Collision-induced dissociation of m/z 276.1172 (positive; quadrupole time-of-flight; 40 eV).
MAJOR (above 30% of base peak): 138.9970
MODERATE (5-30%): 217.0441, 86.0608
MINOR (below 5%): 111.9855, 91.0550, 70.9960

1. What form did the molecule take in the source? [M+H]+
2. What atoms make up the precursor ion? C14H18N3OS+
3. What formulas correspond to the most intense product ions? 217.0441 C11H9N2OS+; 138.9970 C5H3N2OS+; 86.0608 C4H8NO+
4. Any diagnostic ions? 91.0550 = benzyl/tropylium
5. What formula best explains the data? C14H17N3OS
6. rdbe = 8
7. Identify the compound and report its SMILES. c1(Cc2ccccc2)csc(NC(=O)N(C)CC)n1
8. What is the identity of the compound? 1-(4-benzyl-1,3-thiazol-2-yl)-3-ethyl-3-methylurea
